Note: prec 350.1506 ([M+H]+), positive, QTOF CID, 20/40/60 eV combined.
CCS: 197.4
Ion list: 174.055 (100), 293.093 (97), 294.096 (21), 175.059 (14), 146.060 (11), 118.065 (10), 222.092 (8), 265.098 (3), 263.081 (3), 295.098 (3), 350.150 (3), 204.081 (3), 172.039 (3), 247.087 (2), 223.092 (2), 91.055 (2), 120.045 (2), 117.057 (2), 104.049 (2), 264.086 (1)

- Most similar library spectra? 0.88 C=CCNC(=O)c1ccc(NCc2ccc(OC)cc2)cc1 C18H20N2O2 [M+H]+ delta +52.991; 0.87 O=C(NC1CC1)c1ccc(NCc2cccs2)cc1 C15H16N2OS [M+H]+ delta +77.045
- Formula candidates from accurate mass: C13H24F4NO3P (+0.9 ppm), C20H19N3O3 (+2.0 ppm), C9H21F2N5O7 (+6.9 ppm), C9H25ClFN7O2S (-8.5 ppm); 64 CHNOPSFCl formulas within 10 ppm
- What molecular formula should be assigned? C20H19N3O3
- Which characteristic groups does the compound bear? amide; lactam; benzene ring
- Proposed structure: O=C1CCc2cc(C(=O)Nc3cccc(C(=O)NC4CC4)c3)ccc2N1
